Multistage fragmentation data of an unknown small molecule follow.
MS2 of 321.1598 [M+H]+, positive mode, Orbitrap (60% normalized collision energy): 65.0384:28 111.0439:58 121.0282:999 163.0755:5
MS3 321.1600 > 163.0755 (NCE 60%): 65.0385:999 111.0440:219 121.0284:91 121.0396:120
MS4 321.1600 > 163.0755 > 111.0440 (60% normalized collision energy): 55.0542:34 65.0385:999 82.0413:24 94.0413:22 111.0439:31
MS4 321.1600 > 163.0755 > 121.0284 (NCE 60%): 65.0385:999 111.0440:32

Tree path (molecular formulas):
C20H21N2O2+ -(C10H10N2)-> C10H11O2+ -(C4H4)-> C6H7O2+
C20H21N2O2+ -(C10H10N2)-> C10H11O2+ -(C3H6)-> C7H5O2+
- State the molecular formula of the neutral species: C20H20N2O2
- What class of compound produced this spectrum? Quinolines and derivatives
- Structure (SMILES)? Cc1ccc2cccc(NC(=O)c3ccc(OC(C)C)cc3)c2n1
